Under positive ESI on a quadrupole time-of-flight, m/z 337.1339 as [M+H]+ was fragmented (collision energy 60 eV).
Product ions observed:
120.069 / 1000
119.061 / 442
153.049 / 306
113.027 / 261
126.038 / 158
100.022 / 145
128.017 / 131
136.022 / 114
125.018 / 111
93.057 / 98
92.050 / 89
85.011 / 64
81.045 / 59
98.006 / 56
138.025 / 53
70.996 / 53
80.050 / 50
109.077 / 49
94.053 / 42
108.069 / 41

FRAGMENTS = 153.049 C7H9N2S+; 136.022 C7H6NS+; 120.069 C7H8N2+; 119.061 C7H7N2+; 100.022 C4H6NS+
FORMULA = C15H20N4O3S
SMILES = CC(=O)N(c1nc(Cn2c(C(C)(C)C)noc2=O)cs1)C1CC1
